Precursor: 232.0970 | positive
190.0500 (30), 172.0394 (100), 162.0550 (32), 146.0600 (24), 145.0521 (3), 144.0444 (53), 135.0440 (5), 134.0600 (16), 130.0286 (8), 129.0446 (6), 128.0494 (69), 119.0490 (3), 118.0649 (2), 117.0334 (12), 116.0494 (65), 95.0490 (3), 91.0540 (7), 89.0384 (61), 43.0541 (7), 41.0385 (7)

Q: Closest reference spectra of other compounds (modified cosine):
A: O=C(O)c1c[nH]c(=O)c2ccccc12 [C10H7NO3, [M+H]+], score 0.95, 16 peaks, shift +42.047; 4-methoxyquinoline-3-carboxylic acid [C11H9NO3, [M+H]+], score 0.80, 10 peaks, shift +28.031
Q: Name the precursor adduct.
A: [M+H]+
Q: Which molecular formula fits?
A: C13H13NO3
Q: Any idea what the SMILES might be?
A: c1ccc2c(=O)n(C(C)C)cc(C(=O)O)c2c1
Q: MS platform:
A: Orbitrap ID-X
Q: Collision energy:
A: NCE 60%
